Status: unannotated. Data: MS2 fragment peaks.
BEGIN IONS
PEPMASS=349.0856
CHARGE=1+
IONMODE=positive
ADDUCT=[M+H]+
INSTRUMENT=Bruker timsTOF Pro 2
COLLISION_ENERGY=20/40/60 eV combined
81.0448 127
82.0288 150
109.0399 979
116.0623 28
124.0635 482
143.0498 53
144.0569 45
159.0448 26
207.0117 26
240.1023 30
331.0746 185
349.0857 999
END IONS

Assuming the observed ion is [M+H]+, M is 349.0856 - 1.0073 = 348.0783 Da.
Mass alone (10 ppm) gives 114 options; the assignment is C16H16N2O5S, error +1.0 ppm, RDBE 10.
Explained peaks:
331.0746 C16H15N2O4S+, loss of water (H2O)
144.0569 C10H8O+, loss of C6H9N2O4S
143.0498 C10H7O+, loss of C6H10N2O4S
124.0635 C6H8N2O+, loss of C10H9O4S
109.0399 C5H5N2O+, loss of C11H12O4S
81.0448 C4H5N2+, loss of C12H12O5S
Here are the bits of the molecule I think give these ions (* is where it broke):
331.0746 *C(=O)c1cc2c(c(S(=O)(=O)Nc3ccc(OC)nc3)c1)CCC2
144.0569 *C(=O)c1cc(*)c2c(c1)CCC2
143.0498 *C(=O)c1cc(*)c2c(c1)CCC2
124.0635 *Nc1ccc(OC)nc1
Best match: 7-[(6-methoxypyridin-3-yl)sulfamoyl]-2,3-dihydro-1H-indene-5-carboxylic acid (C16H16N2O5S), SMILES COc1ccc(NS(=O)(=O)c2cc(C(=O)O)cc3c2CCC3)cn1
